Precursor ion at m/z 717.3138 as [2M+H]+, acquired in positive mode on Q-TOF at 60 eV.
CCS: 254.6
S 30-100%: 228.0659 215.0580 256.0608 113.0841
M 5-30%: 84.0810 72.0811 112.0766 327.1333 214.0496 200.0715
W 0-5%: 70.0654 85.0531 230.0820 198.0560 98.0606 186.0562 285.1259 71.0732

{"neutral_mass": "358.1529", "formula": "C19H22N2O5", "fragments": "327.1333 C18H19N2O4+; 256.0608 C14H10NO4+; 228.0659 C13H10NO3+; 214.0496 C12H8NO3+; 200.0715 C12H10NO2+; 112.0766 C6H10NO+; 84.0810 C5H10N+; 72.0811 C4H10N+", "smiles": "COCc1ccc(C(=O)Nc2cccc(OCC(=O)N3CCCC3)c2)o1"}
